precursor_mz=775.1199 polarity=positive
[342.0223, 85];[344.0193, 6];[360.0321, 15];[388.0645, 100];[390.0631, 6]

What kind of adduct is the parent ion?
[2M+H]+
Molecular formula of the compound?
C14H17N3O6S2
Peak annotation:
360.0321 C12H14N3O6S2+
Count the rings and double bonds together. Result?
8
Proposed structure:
CCOC(=O)c1cc(NS(=O)(=O)c2ccc(S(=O)(=O)CC)cc2)[nH]n1
Instrument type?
Bruker timsTOF Pro 2
Collision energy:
40 eV
Collision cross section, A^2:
254.6
